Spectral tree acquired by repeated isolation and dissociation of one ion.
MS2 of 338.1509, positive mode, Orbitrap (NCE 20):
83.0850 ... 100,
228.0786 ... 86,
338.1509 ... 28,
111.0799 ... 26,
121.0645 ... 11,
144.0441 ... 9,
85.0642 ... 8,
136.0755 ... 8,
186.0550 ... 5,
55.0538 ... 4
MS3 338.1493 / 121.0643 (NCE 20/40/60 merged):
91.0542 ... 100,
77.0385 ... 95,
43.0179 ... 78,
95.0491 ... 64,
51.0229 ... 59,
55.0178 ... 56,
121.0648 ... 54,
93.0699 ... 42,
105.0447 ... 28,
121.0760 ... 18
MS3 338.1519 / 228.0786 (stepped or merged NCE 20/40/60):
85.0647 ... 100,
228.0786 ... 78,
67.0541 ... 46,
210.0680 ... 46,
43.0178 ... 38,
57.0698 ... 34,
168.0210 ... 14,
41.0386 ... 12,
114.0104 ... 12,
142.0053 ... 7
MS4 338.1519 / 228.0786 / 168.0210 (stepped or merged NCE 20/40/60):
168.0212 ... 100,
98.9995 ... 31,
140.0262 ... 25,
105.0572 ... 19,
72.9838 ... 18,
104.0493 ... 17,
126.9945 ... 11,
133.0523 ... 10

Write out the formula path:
C18H25ClNO3+, minus C7H10O gives C11H15ClNO2+, minus C3H8O gives C8H7ClNO+
What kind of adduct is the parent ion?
[M+H]+
What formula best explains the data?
C18H24ClNO3
Canonical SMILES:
c1(OCC2CCCO2)ccc(Cl)cc1NC(=O)C1CCCCC1
